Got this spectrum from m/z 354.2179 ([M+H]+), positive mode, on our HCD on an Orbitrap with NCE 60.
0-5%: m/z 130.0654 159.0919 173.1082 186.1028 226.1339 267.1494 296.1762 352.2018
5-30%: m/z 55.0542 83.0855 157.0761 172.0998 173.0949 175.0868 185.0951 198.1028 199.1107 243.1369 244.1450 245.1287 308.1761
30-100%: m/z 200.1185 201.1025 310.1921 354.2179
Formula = C21H27N3O2
Smiles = Cc1cc(N2CCOCC2)nc2ccc(NC(=O)C3CCCCC3)cc12
